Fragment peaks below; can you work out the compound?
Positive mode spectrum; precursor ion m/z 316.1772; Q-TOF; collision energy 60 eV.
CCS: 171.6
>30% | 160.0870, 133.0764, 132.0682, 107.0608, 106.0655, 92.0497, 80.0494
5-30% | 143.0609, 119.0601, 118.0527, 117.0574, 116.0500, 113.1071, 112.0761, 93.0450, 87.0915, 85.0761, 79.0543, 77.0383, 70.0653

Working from [M+H]+: M = 316.1772 - 1.0073 = 315.1699 Da.
Candidate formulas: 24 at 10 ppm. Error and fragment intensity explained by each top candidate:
C16H21N5O2 +1.3 ppm, 100%
C13H22FN5O3 -2.4 ppm, 87%
C14H26N3O3P -4.0 ppm, 87%
C14H20F3N5 +9.0 ppm, 96%
C13H25N5O2S -9.4 ppm, 87%
Formula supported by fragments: C16H21N5O2, +1.3 ppm, RDBE 9.
Sub-formulas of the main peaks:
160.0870 C9H10N3+, loss of C7H12N2O2
107.0608 C6H7N2+, loss of C10H15N3O2
106.0655 C7H8N+, loss of C9H14N4O2
92.0497 C6H6N+, loss of C10H16N4O2
80.0494 C5H6N+, loss of C11H16N4O2
Interpreted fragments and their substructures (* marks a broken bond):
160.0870 *C(C)n1cc(-n2cccc2)cn1
Structure: CC(=O)N1CCN(C(=O)C(C)n2cc(-n3cccc3)cn2)CC1 (C16H21N5O2).
